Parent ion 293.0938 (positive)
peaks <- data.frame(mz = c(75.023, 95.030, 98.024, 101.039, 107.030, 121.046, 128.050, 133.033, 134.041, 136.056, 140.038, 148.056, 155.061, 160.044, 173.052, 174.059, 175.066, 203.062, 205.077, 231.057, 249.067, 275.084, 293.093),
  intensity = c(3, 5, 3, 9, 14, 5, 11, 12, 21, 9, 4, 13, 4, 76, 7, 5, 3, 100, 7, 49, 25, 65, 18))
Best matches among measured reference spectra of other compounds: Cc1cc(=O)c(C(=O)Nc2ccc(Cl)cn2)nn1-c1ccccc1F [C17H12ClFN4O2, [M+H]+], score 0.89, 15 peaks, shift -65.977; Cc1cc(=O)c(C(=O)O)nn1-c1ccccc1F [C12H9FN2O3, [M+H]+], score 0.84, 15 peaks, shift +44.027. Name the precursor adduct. [M+H]+. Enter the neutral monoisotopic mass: 292.0859. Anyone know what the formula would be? C14H13FN2O4. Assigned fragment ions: 275.084 C14H12FN2O3+, 249.067 C12H10FN2O3+, 231.057 C12H8FN2O2+, 205.077 C11H10FN2O+, 203.062 C11H8FN2O+, 174.059 C10H7FN2+, 173.052 C10H6FN2+, 160.044 C9H5FN2+. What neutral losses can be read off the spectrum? H2O (water) to 275.084. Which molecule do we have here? 2-hydroxyethyl 1-(2-fluorophenyl)-6-methyl-4-oxo-1,4-dihydropyridazine-3-carboxylate. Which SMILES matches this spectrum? Cc1cc(=O)c(C(=O)OCCO)nn1-c1ccccc1F. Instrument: Bruker timsTOF Pro 2. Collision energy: 20/40/60 eV combined. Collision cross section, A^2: 160.8.
